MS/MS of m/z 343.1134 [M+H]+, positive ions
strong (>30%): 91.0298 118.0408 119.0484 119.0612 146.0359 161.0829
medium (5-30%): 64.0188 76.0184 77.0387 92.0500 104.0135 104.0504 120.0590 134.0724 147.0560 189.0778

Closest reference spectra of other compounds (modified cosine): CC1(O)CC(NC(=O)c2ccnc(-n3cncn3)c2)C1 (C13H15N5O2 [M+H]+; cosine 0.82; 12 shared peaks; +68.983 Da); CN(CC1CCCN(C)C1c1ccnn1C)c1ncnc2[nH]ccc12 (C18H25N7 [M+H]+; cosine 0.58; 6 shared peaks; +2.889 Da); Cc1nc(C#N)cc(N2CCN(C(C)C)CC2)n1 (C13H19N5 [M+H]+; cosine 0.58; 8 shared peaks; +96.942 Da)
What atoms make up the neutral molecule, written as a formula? C13H13F3N6O2
Putative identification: 2-{[2-(1H-1,2,4-triazol-1-yl)pyridin-4-yl]formamido}-N-(2,2,2-trifluoroethyl)propanamide
Identify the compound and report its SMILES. CC(NC(=O)c1ccnc(-n2cncn2)c1)C(=O)NCC(F)(F)F
Instrument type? Bruker timsTOF Pro 2
Collision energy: 60 eV
Collision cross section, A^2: 187.9
